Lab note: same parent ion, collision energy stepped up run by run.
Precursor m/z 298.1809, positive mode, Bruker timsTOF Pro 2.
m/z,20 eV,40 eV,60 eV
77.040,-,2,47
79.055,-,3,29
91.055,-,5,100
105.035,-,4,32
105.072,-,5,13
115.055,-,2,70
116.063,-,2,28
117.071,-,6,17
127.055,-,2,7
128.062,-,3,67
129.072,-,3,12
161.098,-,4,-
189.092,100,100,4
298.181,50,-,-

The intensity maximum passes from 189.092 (C12H13O2+) at low energy to 91.055 (C7H7+) at high energy.
- How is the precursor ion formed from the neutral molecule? [M+H-NH3]+
- For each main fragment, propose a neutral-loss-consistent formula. 189.092 C12H13O2+, 129.072 C10H9+, 128.062 C10H8+, 117.071 C9H9+, 116.063 C9H8+, 115.055 C9H7+, 105.072 C8H9+, 105.035 C7H5O+
- Identify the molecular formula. C19H26N2O2
- Compound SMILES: c1cc(C2CCOCC2)ccc1C(=O)NC1CC(N)C12CCC2
